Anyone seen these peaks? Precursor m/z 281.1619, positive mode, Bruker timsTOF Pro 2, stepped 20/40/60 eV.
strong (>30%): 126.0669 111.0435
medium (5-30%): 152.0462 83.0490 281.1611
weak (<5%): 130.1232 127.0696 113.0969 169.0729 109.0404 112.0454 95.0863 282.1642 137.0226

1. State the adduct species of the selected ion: [M+H]+
2. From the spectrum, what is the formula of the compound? C13H20N4O3
3. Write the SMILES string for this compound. COc1cncnc1NC(=O)NC(C)C1CCOCC1
4. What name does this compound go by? 3-(5-methoxypyrimidin-4-yl)-1-[1-(oxan-4-yl)ethyl]urea
